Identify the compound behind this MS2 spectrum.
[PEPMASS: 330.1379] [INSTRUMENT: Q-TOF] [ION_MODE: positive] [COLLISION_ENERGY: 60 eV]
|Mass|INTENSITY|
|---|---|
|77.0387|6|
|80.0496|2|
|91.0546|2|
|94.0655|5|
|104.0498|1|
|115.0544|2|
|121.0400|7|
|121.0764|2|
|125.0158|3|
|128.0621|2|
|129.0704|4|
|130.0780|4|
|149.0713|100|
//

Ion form [M+H]+; neutral M computed as 330.1379 - 1.0073 = 329.1306.
Taking C18H20ClN3O from the 42 candidates at 10 ppm (+3.4 ppm error, RDBE 10).
Proposed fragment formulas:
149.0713 C8H9N2O+, loss of C10H12ClN
130.0780 C10H10+, loss of C8H11ClN3O
129.0704 C10H9+, loss of C8H12ClN3O
121.0400 C6H5N2O+, loss of C12H16ClN
77.0387 C6H5+, loss of C12H16ClN3O; phenyl
Fragment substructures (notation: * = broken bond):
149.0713 *C(=O)c1[nH]nc2c1CCCC2
77.0387 *c1cccc(*)c1
Everything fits O=C(c1[nH]nc2c1CCCC2)N1CCCC1c1cccc(Cl)c1, a C18H20ClN3O molecule.
